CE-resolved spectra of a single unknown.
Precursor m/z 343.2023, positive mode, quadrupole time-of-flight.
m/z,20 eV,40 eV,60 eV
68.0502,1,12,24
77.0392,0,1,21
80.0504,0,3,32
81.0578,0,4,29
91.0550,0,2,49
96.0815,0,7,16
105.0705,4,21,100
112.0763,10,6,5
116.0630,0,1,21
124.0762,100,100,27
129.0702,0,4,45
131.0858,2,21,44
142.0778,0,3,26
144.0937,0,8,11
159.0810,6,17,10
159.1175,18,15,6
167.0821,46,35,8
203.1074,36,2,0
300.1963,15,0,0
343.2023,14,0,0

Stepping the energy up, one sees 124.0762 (C7H10NO+) lose its lead to 105.0705 (C8H9+).
adduct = [M+H]+
fragments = 203.1074 C13H15O2+; 167.0821 C8H11N2O2+; 159.1175 C12H15+; 159.0810 C11H11O+; 144.0937 C11H12+; 142.0778 C11H10+; 131.0858 C10H11+; 129.0702 C10H9+
formula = C20H26N2O3
smiles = o1nc(C)c(CNC(=O)C2CCCOC2c2ccc(C)cc2)c1CC
